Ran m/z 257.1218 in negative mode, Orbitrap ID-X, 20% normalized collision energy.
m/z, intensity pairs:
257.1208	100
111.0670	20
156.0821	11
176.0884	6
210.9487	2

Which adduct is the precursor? [M-H]-. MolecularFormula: C11H16F2N4O. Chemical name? 4,4-difluoro-N-methyl-N-[(4H-1,2,4-triazol-3-yl)methyl]cyclohexane-1-carboxamide. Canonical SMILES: CN(Cc1ncn[nH]1)C(=O)C1CCC(F)(F)CC1.
